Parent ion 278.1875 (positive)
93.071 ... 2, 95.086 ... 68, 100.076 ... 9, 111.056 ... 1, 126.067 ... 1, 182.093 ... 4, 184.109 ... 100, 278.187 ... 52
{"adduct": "[M+H]+", "formula": "C15H23N3O2", "precursor_ion": "C15H24N3O2+", "fragments": "184.109 C8H14N3O2+; 182.093 C8H12N3O2+; 100.076 C5H10NO+; 95.086 C7H11+", "diagnostic_ions": "100.076 = methylene-morpholinium", "smiles": "Cc1noc(C2CN(CC3=CCCCC3)CC(C)O2)n1", "instrument": "Bruker timsTOF Pro 2", "collision_energy": "20 eV"}
